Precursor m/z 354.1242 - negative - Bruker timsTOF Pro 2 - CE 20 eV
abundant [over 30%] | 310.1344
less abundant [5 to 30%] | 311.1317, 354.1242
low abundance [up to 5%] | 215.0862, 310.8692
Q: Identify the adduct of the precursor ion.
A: [M-H]-
Q: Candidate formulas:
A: C14H21N5O4S (+0.1 ppm), C13H25NO8S (+3.9 ppm), C10H14F5N9 (+6.3 ppm), C21H22ClNO2 (-6.8 ppm); 72 CHNOPSFCl formulas within 10 ppm
Q: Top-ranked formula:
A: C14H21N5O4S
Q: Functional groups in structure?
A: carboxylic acid, sulfonamide, pyrazole
Q: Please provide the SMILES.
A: Cc1nn(CC(C)C)c(C)c1S(=O)(=O)Nc1cnn(C)c1C(=O)O
